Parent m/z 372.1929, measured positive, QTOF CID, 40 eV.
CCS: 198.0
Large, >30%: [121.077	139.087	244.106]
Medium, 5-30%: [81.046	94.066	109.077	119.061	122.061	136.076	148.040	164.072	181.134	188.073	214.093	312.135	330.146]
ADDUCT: [M+H]+
NEUTRAL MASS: 371.1845
PRECURSOR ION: C20H26N3O4+
FRAGMENTS: 330.146 C17H20N3O4+; 312.135 C17H18N3O3+; 164.072 C9H10NO2+; 148.040 C8H6NO2+; 139.087 C7H11N2O+; 121.077 C7H9N2+; 94.066 C6H8N+; 81.046 C4H5N2+
NEUTRAL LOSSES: C3H6 (propene) to 330.146
FORMULA: C20H25N3O4
RDBE: 10
GROUPS: amide; benzene ring; pyrazole
SMILES: CC(C)n1cc(C2OCCC2C(=O)Nc2ccc(OC3COC3)cc2)cn1
